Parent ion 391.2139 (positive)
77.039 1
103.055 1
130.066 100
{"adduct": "[M+H]+", "formula": "C23H26N4O2", "precursor_ion": "C23H27N4O2+", "fragments": "130.066 C9H8N+", "smiles": "CCN(CC(=O)Nc1cccc(C(=O)NC2CC2)c1)Cc1ccc2[nH]ccc2c1", "instrument": "Bruker timsTOF Pro 2", "collision_energy": "40 eV", "ccs": "195.0"}
